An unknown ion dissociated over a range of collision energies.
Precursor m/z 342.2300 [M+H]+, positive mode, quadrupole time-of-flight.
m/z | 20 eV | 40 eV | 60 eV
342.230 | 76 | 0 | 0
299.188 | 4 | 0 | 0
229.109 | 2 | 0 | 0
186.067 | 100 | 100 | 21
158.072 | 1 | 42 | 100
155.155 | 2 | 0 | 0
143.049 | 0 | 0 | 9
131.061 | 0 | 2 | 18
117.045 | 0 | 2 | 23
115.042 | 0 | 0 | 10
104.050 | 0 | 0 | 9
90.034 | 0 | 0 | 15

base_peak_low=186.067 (C10H8N3O+); base_peak_high=158.072 (C9H8N3+)
Note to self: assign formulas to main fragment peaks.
186.067 C10H8N3O+, 158.072 C9H8N3+, 90.034 C6H4N+
Which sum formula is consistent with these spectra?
C19H27N5O
Structure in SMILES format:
CC(C)CCN1CCN(C(=O)c2ccc(-c3ncn(C)n3)cc2)CC1
